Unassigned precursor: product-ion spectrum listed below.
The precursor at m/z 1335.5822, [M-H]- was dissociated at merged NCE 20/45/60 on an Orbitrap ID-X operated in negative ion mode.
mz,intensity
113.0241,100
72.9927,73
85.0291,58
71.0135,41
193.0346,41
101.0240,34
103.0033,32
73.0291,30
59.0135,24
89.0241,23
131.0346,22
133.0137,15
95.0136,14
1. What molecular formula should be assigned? C62H96O31
2. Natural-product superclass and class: Terpenoids; Triterpenoids; Oleanane triterpenoids
3. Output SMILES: CC(=O)OC1C(C)OC(OC(=O)C23CCC(C)(C)CC2C2=CCC4C5(C)CC(O)C(OC6OC(C(=O)O)C(O)C(O)C6O)C(C)(C(=O)O)C5CCC4(C)C2(C)CC3)C(OC2OC(C)C(O)C(OC3OC(CO)C(O)C(O)C3O)C2O)C1OC1OC(CO)C(O)C(O)C1O
4. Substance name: Herniariasaponin 3
5. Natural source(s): Herniaria glabra
